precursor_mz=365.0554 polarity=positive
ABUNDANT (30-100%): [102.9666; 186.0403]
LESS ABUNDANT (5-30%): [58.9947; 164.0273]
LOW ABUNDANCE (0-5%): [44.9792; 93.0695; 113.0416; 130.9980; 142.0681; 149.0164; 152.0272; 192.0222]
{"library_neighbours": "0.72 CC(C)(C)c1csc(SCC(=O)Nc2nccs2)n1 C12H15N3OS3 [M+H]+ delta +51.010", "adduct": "[M+H]+", "formula": "C15H16N4OS3", "fragments": "186.0403 C8H12NS2+; 164.0273 C7H6N3S+; 58.9947 C2H3S+", "name": "N-(2,1,3-benzothiadiazol-4-yl)-2-[(4-tert-butyl-1,3-thiazol-2-yl)sulfanyl]acetamide", "smiles": "CC(C)(C)c1csc(SCC(=O)Nc2cccc3nsnc23)n1", "instrument": "Orbitrap ID-X", "collision_energy": "NCE 60"}
